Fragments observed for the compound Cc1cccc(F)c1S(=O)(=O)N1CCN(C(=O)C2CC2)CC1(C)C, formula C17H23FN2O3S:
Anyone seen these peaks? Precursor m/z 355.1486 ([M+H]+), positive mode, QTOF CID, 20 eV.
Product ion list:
strong (>30%): 287.123 355.150
medium (5-30%): 166.123 243.061
weak (<5%): 284.076 69.034
Ion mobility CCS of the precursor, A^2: 178.5
